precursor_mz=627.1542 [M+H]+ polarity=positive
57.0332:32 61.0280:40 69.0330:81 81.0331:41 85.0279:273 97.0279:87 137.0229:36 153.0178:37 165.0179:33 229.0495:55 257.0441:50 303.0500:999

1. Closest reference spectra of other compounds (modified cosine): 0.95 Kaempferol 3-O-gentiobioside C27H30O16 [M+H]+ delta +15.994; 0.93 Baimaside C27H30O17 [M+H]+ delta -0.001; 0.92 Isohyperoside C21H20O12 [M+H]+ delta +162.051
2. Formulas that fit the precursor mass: C31H24F2N8OS2 (-2.1 ppm), C27H30O17 (-2.2 ppm), C26H30ClF2N6O4PS (+4.1 ppm); 553 CHNOPSFCl formulas within 5 ppm
3. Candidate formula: C27H30O17
4. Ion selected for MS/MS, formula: C27H31O17+
5. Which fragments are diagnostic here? 153.0178 = flavonoid A-ring RDA ion (1,3A+)
6. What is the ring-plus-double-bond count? 13
7. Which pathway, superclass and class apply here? Shikimates and Phenylpropanoids; Flavonoids; Flavonols
8. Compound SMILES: c1(O)cc(O)c2c(=O)c(OC3OC(COC4OC(CO)C(O)C(O)C4O)C(O)C(O)C3O)c(-c3ccc(O)c(O)c3)oc2c1
9. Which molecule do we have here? Quercetin 3-gentiobioside
10. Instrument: Orbitrap ID-X
11. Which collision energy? NCE 60%
